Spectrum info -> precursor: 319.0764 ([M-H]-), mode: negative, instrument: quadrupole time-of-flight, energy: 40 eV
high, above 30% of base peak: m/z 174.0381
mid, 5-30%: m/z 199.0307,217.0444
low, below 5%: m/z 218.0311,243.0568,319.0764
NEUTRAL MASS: 320.0831
FORMULA: C15H16N2O4S
SMILES: COC(CNC(=O)c1ccc(-c2cccs2)nc1C)C(=O)O
